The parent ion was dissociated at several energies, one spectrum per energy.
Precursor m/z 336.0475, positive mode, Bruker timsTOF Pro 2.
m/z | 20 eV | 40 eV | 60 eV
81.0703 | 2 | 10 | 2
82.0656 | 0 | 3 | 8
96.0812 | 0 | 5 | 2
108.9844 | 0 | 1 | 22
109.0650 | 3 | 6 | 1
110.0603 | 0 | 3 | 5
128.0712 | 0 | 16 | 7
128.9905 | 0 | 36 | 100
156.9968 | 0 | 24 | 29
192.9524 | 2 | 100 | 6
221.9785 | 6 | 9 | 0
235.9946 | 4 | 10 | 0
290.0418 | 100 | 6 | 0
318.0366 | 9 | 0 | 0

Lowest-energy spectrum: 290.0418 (C12H14ClFNO2S+) on top. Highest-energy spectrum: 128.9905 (C6H3ClF+) on top.
{"adduct": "[M+H]+", "fragments": "290.0418 C12H14ClFNO2S+; 235.9946 C8H8ClFNO2S+; 192.9524 C6H3ClFO2S+; 128.9905 C6H3ClF+; 128.0712 C6H10NO2+; 108.9844 C6H2Cl+", "formula": "C13H15ClFNO4S", "name": "1-(3-chloro-2-fluorobenzenesulfonyl)-6-methylpiperidine-3-carboxylic acid", "smiles": "CC1CCC(C(=O)O)CN1S(=O)(=O)c1cccc(Cl)c1F"}
